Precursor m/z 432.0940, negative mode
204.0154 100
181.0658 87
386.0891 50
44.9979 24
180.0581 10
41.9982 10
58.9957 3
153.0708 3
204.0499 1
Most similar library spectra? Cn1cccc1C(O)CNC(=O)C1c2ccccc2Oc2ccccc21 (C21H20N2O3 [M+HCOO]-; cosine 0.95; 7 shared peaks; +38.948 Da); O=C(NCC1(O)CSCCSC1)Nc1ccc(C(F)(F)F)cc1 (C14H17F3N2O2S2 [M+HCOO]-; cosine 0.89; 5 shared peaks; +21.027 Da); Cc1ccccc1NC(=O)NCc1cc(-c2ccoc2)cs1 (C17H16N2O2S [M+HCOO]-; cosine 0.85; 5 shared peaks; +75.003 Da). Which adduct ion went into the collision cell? [M+HCOO]-. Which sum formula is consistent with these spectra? C20H21NO3S2. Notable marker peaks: 41.9982 = cyanate. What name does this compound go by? N-[(6-hydroxy-1,4-dithiepan-6-yl)methyl]-9H-xanthene-9-carboxamide. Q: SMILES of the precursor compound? O=C(NCC1(O)CSCCSC1)C1c2ccccc2Oc2ccccc21. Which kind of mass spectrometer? Orbitrap ID-X. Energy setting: merged NCE 15/20/60.
